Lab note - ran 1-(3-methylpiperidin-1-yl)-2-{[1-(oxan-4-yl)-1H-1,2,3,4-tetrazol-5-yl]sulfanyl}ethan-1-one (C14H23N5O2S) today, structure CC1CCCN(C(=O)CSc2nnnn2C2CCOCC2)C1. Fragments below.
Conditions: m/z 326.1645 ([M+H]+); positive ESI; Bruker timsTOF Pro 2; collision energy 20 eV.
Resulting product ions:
STRONG: 130.070 [C6H12NS+]; 172.080 [C8H14NOS+]; 326.165 [C14H24N5O2S+]
MEDIUM: 100.113 [C6H14N+]; 174.078; 227.060 [C8H11N4O2S+]; 242.107 [C9H16N5OS+]
WEAK: 85.065 [C5H9O+]; 98.097 [C6H12N+]; 126.092 [C7H12NO+]; 143.003 [C3H3N4OS+]; 157.103
CCS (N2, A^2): 179.1
